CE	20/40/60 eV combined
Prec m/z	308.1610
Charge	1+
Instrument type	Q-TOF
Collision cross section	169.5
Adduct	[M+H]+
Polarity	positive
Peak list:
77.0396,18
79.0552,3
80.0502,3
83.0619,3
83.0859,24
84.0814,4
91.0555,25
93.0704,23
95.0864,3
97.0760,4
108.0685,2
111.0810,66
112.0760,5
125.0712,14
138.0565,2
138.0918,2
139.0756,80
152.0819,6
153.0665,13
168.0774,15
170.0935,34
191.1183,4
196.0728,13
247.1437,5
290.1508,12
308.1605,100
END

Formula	C15H21N3O4
Smiles	O=C(N1CCC(c2n[nH]c(=O)o2)CC1)C12CCCC1OCC2
